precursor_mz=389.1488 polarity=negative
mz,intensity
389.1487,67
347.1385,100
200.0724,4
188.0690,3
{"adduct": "[M-H]-", "neutral_mass": "390.1555", "formula": "C21H21F3N2O2", "name": "2-acetyl-N-[3-(3,3,3-trifluoropropyl)phenyl]-1,2,3,4-tetrahydroisoquinoline-3-carboxamide", "smiles": "CC(=O)N1Cc2ccccc2CC1C(=O)Nc1cccc(CCC(F)(F)F)c1", "instrument": "Bruker timsTOF Pro 2", "collision_energy": "20 eV", "ccs": "196.3"}
